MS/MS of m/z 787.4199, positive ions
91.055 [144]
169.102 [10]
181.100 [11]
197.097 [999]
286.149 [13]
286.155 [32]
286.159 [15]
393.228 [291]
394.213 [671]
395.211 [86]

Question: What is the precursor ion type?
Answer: [2M+H]+
Question: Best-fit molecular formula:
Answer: C23H27N3O3
Question: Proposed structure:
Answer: COc1ccccc1C(NC(=O)N1CCC2(CC1)CNC(=O)C2)c1ccccc1
Question: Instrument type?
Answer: Bruker timsTOF Pro 2
Question: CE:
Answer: 20/40/60 eV combined
Question: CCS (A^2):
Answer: 282.6
